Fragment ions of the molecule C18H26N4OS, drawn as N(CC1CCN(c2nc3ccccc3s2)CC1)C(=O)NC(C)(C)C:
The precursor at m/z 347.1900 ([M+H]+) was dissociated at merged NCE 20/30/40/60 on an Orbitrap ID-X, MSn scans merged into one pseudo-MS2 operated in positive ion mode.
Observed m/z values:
79.0541; 4.4%
80.0493; 4.0%
123.0551; 6.4%
136.0214; 14.1%
151.0323; 4.0%
163.0324; 25.7%
177.0481; 6.4%
231.0951; 59.4%
248.1216; 46.1%
274.1010; 100.0%
291.1276; 19.6%
347.1896; 45.2%
